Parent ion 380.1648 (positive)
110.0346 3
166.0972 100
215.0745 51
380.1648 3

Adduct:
[M+H]+
Monoisotopic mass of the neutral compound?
379.1575
Formulas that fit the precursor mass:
C18H23ClFN5O (0.0 ppm), C18H22F5NO2 (+1.2 ppm), C21H24F3NS (-1.7 ppm), C18H25N3O4S (+2.5 ppm), C15H29ClF3NO2S (+4.1 ppm); 43 CHNOPSFCl formulas within 5 ppm
Give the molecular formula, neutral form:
C18H23ClFN5O
Main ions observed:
215.0745 C10H13ClFN2+; 166.0972 C8H12N3O+
Structure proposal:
CC(C)Cn1cc(NC(=O)N2CCN(c3ccc(F)cc3Cl)CC2)cn1
Instrument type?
Orbitrap ID-X
Energy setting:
NCE 20
